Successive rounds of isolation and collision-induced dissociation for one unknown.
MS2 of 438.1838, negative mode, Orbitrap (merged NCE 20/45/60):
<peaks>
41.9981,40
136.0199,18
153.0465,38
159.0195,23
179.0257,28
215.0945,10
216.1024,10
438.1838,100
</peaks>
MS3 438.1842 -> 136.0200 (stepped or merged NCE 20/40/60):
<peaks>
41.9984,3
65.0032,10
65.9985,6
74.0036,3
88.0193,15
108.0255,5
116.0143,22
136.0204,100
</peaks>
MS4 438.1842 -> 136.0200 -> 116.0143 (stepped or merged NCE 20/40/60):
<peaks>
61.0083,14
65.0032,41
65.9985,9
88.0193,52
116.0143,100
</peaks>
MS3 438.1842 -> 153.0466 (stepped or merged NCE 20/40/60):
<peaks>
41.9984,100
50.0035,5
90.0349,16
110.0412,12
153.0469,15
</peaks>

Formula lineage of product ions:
C24H25FN3O4- -(C17H22N2O3)-> C7H3FNO- -(FH)-> C7H2NO-
C24H25FN3O4- -(C17H19NO3)-> C7H6FN2O-
Q: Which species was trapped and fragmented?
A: [M-H]-
Q: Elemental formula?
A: C24H26FN3O4
Q: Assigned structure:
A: CC1c2cc3c(cc2C2(CCCC2)CN1C(=O)Nc1ccc(F)c(C(N)=O)c1)OCCO3
